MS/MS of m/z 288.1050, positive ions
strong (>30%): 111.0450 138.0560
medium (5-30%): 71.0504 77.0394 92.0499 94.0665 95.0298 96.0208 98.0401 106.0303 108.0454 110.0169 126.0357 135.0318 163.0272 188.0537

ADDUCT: [M+H]+
CANDIDATE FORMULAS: C13H15F2NO4 (+2.8 ppm), C11H20F3NS2 (-4.2 ppm), C10H19F2NO4S (-8.9 ppm); 33 CHNOPSFCl formulas within 10 ppm
FORMULA: C13H15F2NO4
PRECURSOR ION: C13H16F2NO4+
FRAGMENTS: 188.0537 C8H8F2NO2+, 135.0318 C7H5NO2+, 96.0208 C5H4O2+, 92.0499 C6H6N+, 71.0504 C4H7O+
GROUPS: amide; methoxy; benzene ring
SMILES: COc1ccc(NC(=O)C2CCCO2)cc1OC(F)F
INSTRUMENT: Bruker timsTOF Pro 2
COLLISION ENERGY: 60 eV
CCS: 163.6
